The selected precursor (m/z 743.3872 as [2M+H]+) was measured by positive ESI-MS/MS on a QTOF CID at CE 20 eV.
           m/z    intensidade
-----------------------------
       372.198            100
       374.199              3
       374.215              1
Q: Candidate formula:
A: C22H26FNO3
